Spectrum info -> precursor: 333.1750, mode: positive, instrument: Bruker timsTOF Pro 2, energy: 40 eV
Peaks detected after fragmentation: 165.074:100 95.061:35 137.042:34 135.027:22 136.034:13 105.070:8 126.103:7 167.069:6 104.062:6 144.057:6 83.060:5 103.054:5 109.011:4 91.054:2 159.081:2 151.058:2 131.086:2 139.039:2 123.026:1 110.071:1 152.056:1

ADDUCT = [M+H]+
FORMULA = C17H24N4OS
SMILES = c1(SCC)ccc(C(C)NC(=O)N(C)Cc2cnn(C)c2)cc1
